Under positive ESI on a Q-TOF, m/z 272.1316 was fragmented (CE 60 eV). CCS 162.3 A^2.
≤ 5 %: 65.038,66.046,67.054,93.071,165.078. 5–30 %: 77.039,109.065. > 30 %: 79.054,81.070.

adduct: [M+H]+
neutral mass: 271.1242
fragments: 81.070 C6H9+; 79.054 C6H7+; 77.039 C6H5+
formula: C13H21NO3S
name: 4-{bicyclo[3.1.0]hexane-6-carbonyl}-2,2-dimethyl-1lambda6-thiomorpholine-1,1-dione
smiles: CC1(C)CN(C(=O)C2C3CCCC32)CCS1(=O)=O
